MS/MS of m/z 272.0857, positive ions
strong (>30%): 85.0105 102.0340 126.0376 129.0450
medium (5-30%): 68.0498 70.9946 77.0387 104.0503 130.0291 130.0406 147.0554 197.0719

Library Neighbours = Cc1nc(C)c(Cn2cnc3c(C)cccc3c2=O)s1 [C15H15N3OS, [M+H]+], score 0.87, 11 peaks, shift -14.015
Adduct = [M+H]+
Formula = C14H13N3OS
Precursor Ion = C14H14N3OS+
Diagnostic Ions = 77.0387 = phenyl
Smiles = Cc1nc(C)c(Cn2cnc3ccccc3c2=O)s1
Instrument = Bruker timsTOF Pro 2
Collision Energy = 60 eV
Ccs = 162.7
